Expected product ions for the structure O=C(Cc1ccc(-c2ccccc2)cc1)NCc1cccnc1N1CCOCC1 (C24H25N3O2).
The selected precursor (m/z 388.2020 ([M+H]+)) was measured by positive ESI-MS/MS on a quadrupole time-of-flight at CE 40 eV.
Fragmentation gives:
Faint (below 5%): 68.0498 [C4H6N+], 92.0500 [C6H6N+], 110.0607, 147.0927 [C9H11N2+], 148.0999 [C9H12N2+], 159.0925 [C10H11N2+], 196.1126 [C14H14N+]
Moderate (5-30%): 121.0769 [C7H9N2+], 133.0770 [C8H9N2+], 134.0839 [C8H10N2+], 149.0717 [C8H9N2O+], 149.1084 [C9H13N2+], 167.0865 [C13H11+]
Intense (above 30% of base peak): 165.1030 [C9H13N2O+], 177.1030 [C10H13N2O+]
Collision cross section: 198.9
